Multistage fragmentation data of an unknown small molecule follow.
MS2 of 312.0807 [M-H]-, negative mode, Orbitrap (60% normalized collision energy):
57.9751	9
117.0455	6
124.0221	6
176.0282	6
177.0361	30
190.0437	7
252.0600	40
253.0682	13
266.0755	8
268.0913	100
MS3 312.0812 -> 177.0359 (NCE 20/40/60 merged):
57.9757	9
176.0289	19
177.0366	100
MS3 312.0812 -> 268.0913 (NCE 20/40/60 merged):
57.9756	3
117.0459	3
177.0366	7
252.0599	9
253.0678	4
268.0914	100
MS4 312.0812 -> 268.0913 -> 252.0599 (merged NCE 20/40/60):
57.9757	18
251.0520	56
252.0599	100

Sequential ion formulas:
C16H14N3O2S- -(CO2)-> C15H14N3S- -(CH4)-> C14H10N3S-
1. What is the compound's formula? C16H15N3O2S
2. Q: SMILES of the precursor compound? Cc1nc(Nc2ccc(C(=O)O)cc2)c2c(C)c(C)sc2n1
